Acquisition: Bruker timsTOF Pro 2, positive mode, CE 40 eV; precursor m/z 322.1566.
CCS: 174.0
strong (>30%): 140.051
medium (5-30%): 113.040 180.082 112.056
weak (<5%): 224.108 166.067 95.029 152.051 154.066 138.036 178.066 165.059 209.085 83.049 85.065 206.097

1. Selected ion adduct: [M+H]+
2. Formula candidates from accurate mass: C18H24ClNO2 (-0.7 ppm), C16H20FN3O3 (+1.4 ppm), C13H21F2N3O4 (-2.1 ppm), C10H22F3N3O5 (-5.7 ppm), C12H16FN9O (+9.8 ppm); 33 CHNOPSFCl formulas within 10 ppm
3. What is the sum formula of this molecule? C16H20FN3O3
4. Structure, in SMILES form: CCc1noc(CNc2cc(F)ccc2OCC2CCCO2)n1
